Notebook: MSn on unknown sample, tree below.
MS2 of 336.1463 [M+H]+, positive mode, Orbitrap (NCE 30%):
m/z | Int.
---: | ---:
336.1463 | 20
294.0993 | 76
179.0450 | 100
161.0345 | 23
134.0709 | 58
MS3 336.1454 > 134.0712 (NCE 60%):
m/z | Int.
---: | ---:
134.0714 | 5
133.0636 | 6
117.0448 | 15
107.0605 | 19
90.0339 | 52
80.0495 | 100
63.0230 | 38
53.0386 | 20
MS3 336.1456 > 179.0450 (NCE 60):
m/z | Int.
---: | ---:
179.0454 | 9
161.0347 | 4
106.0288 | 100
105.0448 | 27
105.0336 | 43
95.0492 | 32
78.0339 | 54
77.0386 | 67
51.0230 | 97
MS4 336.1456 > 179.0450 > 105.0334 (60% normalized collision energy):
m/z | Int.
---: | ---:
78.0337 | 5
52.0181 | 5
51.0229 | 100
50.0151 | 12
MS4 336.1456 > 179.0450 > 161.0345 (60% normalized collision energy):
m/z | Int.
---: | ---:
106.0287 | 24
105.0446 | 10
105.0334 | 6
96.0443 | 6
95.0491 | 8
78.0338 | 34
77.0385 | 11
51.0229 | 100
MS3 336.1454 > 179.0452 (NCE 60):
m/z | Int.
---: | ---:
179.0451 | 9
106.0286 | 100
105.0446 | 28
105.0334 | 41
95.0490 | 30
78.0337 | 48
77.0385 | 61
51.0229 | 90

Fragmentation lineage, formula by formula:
C18H18N5O2+ -(C11H10N2O2)-> C7H8N3+
Question: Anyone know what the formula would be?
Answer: C18H17N5O2
Question: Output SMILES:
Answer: CC(C)n1ncc2ccc(NC(=O)c3cc(-c4ccco4)[nH]n3)cc21
Question: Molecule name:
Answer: 5-(furan-2-yl)-N-[1-(propan-2-yl)-1H-indazol-6-yl]-1H-pyrazole-3-carboxamide
